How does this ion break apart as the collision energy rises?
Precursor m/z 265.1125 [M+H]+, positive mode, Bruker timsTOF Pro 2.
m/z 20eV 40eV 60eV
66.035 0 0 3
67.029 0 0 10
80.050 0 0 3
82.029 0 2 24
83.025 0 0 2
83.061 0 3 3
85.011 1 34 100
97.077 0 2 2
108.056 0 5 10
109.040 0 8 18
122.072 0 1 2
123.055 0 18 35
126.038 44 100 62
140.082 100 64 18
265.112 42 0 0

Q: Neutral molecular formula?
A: C12H16N4OS
Q: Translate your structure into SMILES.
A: COc1nc(C)cc(NCc2sc(C)nc2C)n1
